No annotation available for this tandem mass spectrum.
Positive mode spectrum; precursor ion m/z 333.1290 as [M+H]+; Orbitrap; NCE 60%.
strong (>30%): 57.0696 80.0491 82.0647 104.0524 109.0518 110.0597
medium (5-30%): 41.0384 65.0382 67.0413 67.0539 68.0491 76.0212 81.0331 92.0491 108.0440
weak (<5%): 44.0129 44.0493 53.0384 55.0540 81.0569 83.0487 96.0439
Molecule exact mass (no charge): 332.1228. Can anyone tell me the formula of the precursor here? C14H25N2O3S2+. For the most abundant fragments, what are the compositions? 109.0518 C6H7NO+; 80.0491 C5H6N+; 57.0696 C4H9+. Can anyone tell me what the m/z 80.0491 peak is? C5H6N+. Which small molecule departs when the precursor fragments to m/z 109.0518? C8H18NO2S2. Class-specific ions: 57.0696 = butyl cation. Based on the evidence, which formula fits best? C14H24N2O3S2. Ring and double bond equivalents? 4. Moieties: tertiary amine, sulfonamide, thioether, furan. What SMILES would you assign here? CC(C)CS(=O)(=O)NCC(c1ccoc1)N1CCSCC1.
